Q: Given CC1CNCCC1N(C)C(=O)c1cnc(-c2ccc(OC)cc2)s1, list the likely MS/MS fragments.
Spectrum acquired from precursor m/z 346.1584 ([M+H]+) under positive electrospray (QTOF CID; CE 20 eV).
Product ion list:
strong (>30%): 249.070 346.159 98.097
medium (5-30%): 218.028
weak (<5%): 190.034
